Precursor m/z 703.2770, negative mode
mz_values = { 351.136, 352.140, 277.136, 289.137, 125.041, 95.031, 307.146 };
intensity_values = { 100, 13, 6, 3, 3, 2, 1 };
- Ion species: [2M-H]-
- Formula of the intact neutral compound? C17H21FN2O5
- Major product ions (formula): 351.136 C17H20FN2O5-
- In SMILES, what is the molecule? COc1ccc(F)cc1C(=O)N1CCN(C2(C(=O)O)CCOC2)CC1
- Which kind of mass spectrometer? Bruker timsTOF Pro 2
- Energy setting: stepped 20/40/60 eV
- Collision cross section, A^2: 259.8
